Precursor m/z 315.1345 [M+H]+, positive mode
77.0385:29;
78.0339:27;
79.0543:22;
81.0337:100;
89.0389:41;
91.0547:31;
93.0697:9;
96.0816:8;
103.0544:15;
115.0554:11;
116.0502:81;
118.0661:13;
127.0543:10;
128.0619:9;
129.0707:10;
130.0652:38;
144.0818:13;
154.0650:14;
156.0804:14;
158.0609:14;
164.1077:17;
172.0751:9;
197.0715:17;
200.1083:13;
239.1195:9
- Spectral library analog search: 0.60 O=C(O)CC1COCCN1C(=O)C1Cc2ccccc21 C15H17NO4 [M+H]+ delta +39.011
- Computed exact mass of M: 314.1267
- Neutral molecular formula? C17H18N2O4
- Fragmentation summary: 130.0652 C9H8N+; 116.0502 C8H6N+; 91.0547 C7H7+; 89.0389 C7H5+; 81.0337 C5H5O+
- Annotation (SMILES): O=C(O)c1ccc(C(=O)N2CCCCCC2c2ccco2)cn1
- Which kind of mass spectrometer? Bruker timsTOF Pro 2
- Collision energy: 60 eV
- CCS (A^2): 174.9
